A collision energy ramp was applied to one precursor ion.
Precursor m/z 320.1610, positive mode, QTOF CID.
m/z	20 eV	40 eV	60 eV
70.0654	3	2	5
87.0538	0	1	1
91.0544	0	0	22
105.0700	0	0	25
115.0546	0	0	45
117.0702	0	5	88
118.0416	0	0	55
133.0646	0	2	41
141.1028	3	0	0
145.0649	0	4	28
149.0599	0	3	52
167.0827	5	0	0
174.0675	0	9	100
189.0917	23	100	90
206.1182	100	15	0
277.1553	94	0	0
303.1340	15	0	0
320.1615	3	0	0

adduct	[M+H]+
fragments	303.1340 C16H19N2O4+; 277.1553 C15H21N2O3+; 206.1182 C12H16NO2+; 189.0917 C12H13O2+; 149.0599 C9H9O2+; 145.0649 C10H9O+; 133.0646 C9H9O+; 117.0702 C9H9+
formula	C16H21N3O4
smiles	C(N)(=O)NC(C)C(=O)N1CCCC1c1cccc2c1OCCO2
